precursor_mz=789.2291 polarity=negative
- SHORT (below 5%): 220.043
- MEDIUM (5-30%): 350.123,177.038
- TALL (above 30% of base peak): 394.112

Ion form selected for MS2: [2M-H]-
So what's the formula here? C22H21NO4S
Determine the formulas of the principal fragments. 394.112 C22H20NO4S-, 350.123 C21H20NO2S-, 220.043 C11H10NO2S-, 177.038 C10H9OS-
Structural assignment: COc1ccc2sc(C(=O)N3CC(C(=O)O)C(c4ccccc4)C3)c(C)c2c1
Instrument: Bruker timsTOF Pro 2
Energy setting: 40 eV
CCS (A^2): 271.0
